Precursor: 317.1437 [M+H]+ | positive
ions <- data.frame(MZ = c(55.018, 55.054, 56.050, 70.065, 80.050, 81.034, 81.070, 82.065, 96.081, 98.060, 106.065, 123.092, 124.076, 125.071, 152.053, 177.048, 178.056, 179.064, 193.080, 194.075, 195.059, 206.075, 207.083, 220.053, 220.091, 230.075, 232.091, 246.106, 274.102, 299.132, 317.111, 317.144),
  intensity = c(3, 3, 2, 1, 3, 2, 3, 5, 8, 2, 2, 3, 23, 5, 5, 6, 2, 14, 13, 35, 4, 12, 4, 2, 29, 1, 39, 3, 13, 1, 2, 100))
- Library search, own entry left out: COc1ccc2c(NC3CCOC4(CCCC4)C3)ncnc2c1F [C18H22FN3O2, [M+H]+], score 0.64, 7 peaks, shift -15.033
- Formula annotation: C16H20N4OS
- Main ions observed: 274.102 C14H16N3OS+; 232.091 C12H14N3S+; 220.091 C11H14N3S+; 206.075 C10H12N3S+; 194.075 C9H12N3S+; 179.064 C9H11N2S+; 124.076 C7H10NO+; 96.081 C6H10N+
- Name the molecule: 2-{2-ethyl-7-methylthieno[3,2-d]pyrimidin-4-yl}-octahydropyrrolo[1,2-a]pyrazin-6-one
- Annotated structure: CCc1nc(N2CCN3C(=O)CCC3C2)c2scc(C)c2n1
- Instrument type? Orbitrap ID-X
- CE: NCE 45
